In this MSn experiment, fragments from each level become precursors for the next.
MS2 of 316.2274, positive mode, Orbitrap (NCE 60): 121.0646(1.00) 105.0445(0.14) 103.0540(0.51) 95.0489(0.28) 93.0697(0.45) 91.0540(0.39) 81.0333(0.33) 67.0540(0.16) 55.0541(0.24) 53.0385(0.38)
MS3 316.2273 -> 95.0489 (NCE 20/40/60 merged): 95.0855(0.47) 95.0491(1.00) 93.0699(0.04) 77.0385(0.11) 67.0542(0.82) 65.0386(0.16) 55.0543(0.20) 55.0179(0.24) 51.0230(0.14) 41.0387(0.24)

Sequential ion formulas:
C20H30NO2+ -(C14H23NO)-> C6H7O+
1. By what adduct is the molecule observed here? [M+H]+
2. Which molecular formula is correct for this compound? C20H29NO2
3. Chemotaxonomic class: Phenols / 1-hydroxy-2-unsubstituted benzenoids
4. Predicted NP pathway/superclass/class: Alkaloids; Peptide alkaloids
5. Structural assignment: CCCCCCCC=CC=CC(=O)NCCc1ccc(O)cc1
6. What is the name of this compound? (2E,4E)-N-[2-(4-hydroxyphenyl)ethyl]dodeca-2,4-dienamide
7. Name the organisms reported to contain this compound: Anacyclus pyrethrum
